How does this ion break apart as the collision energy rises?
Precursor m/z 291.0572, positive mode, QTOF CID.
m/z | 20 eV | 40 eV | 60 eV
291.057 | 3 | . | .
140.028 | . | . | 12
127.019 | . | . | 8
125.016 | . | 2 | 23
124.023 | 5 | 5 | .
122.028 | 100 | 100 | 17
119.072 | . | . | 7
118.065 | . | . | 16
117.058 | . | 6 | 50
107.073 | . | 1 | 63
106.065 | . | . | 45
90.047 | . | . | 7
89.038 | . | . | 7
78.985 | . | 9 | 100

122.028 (C3H8NO2S+) rules the low-energy spectrum, and 78.985 (CH3O2S+) rules the high-energy one.
Determine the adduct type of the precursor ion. [M+H]+
Key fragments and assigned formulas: 122.028 C3H8NO2S+; 118.065 C8H8N+; 117.058 C8H7N+; 107.073 C7H9N+; 106.065 C7H8N+; 78.985 CH3O2S+
From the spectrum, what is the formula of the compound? C11H15ClN2O3S
2D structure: Cc1cc(Cl)ccc1NC(=O)CN(C)S(C)(=O)=O
